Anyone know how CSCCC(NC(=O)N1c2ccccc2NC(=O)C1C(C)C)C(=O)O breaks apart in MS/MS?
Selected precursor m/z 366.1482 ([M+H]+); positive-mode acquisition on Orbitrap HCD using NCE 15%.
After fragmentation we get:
high [> 30 %]: 191.1177 [C11H15N2O+]
mid [5–30 %]: 366.1476 [C17H24N3O4S+], 320.1426 [C16H22N3O2S+], 318.1447 [C16H20N3O4+], 272.1391 [C15H18N3O2+], 217.0972 [C12H13N2O2+], 189.1022 [C11H13N2O+], 163.1229 [C10H15N2+]
